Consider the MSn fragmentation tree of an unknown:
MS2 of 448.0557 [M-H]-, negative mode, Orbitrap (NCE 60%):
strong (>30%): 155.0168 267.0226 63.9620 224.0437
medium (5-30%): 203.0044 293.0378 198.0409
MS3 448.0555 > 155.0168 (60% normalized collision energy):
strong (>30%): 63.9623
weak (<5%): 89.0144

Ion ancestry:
C18H12F6N3O2S- -(C11H5F6N3)-> C7H7O2S-
1. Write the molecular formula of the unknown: C18H13F6N3O2S
2. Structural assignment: C(F)(F)(F)c1cc(C(F)(F)F)n(-c2ccc(NS(=O)(=O)c3ccc(C)cc3)cc2)n1
3. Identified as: Pyr10
